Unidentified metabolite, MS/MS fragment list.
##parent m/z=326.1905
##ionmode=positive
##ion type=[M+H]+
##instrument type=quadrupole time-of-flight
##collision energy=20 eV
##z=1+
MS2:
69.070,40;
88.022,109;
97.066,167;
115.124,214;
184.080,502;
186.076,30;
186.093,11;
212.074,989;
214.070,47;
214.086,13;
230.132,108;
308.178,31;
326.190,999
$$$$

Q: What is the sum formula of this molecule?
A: C16H27N3O2S
Q: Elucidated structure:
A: CCN1CCN(C(=O)C2CSCN2C(=O)C2CCCC2)CC1
